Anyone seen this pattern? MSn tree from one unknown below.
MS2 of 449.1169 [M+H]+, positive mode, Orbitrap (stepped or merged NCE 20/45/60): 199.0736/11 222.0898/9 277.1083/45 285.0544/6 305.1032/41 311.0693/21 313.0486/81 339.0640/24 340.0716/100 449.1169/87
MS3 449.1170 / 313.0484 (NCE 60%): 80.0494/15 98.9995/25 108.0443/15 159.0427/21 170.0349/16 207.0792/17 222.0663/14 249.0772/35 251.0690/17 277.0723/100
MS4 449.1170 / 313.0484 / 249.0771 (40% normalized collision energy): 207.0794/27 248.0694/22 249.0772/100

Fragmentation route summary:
C24H19ClFN4O2+, minus C9H9F gives C15H10ClN4O2+, minus CHClO gives C14H9N4O+
formula: C24H18ClFN4O2
class: Benzodiazines
smiles: n1cnc2ccc(NC(=O)C=C)cc2c1Nc1ccc(OCc2cccc(F)c2)c(Cl)c1
name: Allitinib
